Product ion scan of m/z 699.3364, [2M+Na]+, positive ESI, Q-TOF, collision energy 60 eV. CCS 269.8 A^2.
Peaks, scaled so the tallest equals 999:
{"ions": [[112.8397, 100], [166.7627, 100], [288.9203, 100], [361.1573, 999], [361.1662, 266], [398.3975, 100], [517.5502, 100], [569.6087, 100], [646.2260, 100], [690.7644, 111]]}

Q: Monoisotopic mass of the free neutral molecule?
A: 338.1743
Q: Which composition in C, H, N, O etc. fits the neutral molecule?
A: C19H22N4O2
Q: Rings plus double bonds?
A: 11
